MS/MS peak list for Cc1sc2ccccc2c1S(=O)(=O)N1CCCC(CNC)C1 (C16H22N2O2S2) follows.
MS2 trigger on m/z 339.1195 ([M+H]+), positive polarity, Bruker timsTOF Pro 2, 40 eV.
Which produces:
high [above 30% of base peak]: [147.026 [C9H7S+] 163.021 210.989 [C9H7O2S2+]]
mid [5-30%]: [82.065 [C5H8N+] 84.081 [C5H10N+] 96.081 [C6H10N+] 97.088 [C6H11N+] 98.096 [C6H12N+] 110.072 165.018]
low [below 5%]: [127.123 [C7H15N2+] 135.026 [C8H7S+] 138.090 149.023 151.099 165.115 191.085 [C7H15N2O2S+] 212.985 308.077 [C15H18NO2S2+] 339.120 [C16H23N2O2S2+]]
Ion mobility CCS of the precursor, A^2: 176.8
